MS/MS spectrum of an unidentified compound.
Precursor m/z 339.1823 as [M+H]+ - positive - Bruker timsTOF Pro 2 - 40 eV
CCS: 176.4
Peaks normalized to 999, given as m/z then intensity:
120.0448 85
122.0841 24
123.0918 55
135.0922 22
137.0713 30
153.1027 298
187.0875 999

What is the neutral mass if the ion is [M+H]+? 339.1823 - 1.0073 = 338.1750 Da.
Mass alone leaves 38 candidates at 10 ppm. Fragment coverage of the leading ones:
C16H23FN4O3 -1.2 ppm, 100%
C19H22N4O2 +2.2 ppm, 100%
C17H27N2O3P -2.7 ppm, 100%
Parsimony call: C19H22N4O2 (+2.2 ppm, RDBE 11) beats C16H23FN4O3, which covers the fragments equally but needs more heteroatom kinds.
Explained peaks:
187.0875 C11H11N2O+, loss of C8H12N2O
153.1027 C8H13N2O+, loss of C11H10N2O
137.0713 C7H9N2O+, loss of C12H14N2O
123.0918 C7H11N2+, loss of C12H12N2O2
120.0448 C7H6NO+, loss of C12H17N3O
Substructures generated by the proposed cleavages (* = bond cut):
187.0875 *CNc1ccc2oc(C3CC3)nc2c1
153.1027 *C1CCOC1c1ccnn1C
120.0448 *c1ccc2oc(*)nc2c1
Pretty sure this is Cn1nccc1C1OCCC1CNc1ccc2oc(C3CC3)nc2c1 - formula checks out as C19H22N4O2.
